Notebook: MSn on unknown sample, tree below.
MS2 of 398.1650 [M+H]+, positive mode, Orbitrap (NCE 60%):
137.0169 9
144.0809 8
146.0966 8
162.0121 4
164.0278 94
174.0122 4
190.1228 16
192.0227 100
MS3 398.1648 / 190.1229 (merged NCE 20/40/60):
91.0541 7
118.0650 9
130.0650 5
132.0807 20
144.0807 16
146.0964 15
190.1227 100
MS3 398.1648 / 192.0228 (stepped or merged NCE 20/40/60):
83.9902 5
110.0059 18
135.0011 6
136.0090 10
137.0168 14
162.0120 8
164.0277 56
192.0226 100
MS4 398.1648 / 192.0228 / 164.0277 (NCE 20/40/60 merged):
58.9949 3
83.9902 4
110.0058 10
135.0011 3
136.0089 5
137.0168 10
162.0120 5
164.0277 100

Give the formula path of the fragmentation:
C20H24N5O2S+, minus C8H8N4OS gives C12H16NO+
C20H24N5O2S+, minus C12H18N2O gives C8H6N3OS+, minus CO gives C7H6N3S+
Q: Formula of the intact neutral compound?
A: C20H23N5O2S
Q: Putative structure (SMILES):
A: CNc1c(C(=O)NCCc2ccccc2N2CCOCC2)sc2nccnc12
